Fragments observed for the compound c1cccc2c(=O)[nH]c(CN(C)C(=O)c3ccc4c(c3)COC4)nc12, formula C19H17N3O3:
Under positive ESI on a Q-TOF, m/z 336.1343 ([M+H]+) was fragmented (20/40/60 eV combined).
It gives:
strong (>30%): 336.135 [C19H18N3O3+] 147.045 [C9H7O2+] 119.050 [C8H7O+] 91.055 [C7H7+]
weak (<5%): 318.124 [C19H16N3O2+] 65.039
Ion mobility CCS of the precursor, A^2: 183.4
